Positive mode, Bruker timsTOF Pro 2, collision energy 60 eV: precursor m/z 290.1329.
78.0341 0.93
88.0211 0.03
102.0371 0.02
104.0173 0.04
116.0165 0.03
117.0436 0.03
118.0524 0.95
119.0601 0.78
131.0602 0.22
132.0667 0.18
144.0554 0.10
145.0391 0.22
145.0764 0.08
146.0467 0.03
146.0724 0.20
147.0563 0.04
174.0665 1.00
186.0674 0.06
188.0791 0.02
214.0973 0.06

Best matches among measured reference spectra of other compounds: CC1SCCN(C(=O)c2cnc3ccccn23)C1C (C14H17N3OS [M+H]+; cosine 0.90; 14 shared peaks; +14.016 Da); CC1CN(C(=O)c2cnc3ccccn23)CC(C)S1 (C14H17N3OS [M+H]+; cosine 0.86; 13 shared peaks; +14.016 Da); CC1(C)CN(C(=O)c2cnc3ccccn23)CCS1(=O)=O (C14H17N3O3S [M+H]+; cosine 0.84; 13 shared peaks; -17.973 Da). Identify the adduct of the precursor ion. [M+H]+. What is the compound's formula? C15H19N3OS. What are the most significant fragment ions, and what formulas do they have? 214.0973 C12H12N3O+; 186.0674 C10H8N3O+; 174.0665 C9H8N3O+; 146.0724 C8H8N3+; 145.0391 C8H5N2O+; 144.0554 C8H6N3+; 119.0601 C7H7N2+; 118.0524 C7H6N2+. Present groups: amide; thioether; pyridine; imidazole. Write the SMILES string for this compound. CC(C)C1CN(C(=O)c2cnc3ccccn23)CCS1. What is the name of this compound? 4-{imidazo[1,2-a]pyridine-3-carbonyl}-2-(propan-2-yl)thiomorpholine.
